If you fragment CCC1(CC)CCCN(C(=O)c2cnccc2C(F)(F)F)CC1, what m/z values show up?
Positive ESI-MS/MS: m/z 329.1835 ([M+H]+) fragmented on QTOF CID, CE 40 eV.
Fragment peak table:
174.0168 999 C7H3F3NO+
329.1843 277 C17H24F3N2O+
309.1782 219 C17H23F2N2O+
146.0219 158 C6H3F3N+
171.0374 151 C7H5F2N2O+
183.0372 100 C8H5F2N2O+
131.0248 95 C7H3N2O+
83.0865 86 C6H11+
69.0710 68 C5H9+
97.1021 61 C7H13+
151.0312 38 C7H4FN2O+
191.0435 33 C7H6F3N2O+
CCS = 171.8
